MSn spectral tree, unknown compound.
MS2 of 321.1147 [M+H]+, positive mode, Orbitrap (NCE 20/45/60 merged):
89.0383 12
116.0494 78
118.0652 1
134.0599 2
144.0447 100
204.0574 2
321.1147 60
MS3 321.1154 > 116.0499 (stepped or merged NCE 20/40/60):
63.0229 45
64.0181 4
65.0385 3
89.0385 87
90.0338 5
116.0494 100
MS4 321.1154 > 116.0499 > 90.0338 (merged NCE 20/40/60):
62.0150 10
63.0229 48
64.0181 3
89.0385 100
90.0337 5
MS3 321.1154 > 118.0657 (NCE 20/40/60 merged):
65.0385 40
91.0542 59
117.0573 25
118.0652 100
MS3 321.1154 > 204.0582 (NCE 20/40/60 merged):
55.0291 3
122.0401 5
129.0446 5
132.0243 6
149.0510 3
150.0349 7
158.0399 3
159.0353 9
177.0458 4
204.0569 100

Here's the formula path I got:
C18H14FN4O+ -(C10H8FN3O)-> C8H6N+ -(C2H2)-> C6H4N+
C18H14FN4O+ -(C10H6FN3O)-> C8H8N+
C18H14FN4O+ -(C8H7N)-> C10H7FN3O+
FORMULA	C18H13FN4O
SMILES	Cc1c(C#N)cccc1C(=O)Nc1cn[nH]c1-c1ccccc1F
